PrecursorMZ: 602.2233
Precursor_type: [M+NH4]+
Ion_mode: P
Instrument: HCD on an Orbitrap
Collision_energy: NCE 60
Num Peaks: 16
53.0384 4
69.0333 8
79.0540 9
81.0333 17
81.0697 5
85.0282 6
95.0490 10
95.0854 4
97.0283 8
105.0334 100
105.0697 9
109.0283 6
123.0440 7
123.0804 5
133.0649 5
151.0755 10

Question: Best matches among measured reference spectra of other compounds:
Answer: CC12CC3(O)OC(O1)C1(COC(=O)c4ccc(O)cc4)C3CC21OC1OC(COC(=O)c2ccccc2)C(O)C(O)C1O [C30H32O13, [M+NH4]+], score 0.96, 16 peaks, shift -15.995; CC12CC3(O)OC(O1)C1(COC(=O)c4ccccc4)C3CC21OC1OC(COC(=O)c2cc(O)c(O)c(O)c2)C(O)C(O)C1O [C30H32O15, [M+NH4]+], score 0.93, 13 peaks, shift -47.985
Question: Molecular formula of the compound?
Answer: C30H32O12
Question: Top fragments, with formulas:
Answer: 151.0755 C9H11O2+, 105.0334 C7H5O+, 95.0490 C6H7O+, 81.0333 C5H5O+, 79.0540 C6H7+
Question: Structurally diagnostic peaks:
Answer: 105.0334 = benzoyl
Question: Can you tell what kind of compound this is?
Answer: Lipids and lipid-like molecules > Prenol lipids > Terpene glycosides
Question: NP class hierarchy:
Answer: Terpenoids > Monoterpenoids
Question: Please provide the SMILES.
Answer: CC12CC3(O)OC(O1)C1(COC(=O)c4ccccc4)C3CC21OC1OC(COC(=O)c2ccccc2)C(O)C(O)C1O
Question: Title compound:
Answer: Benzoylpaeoniflorin
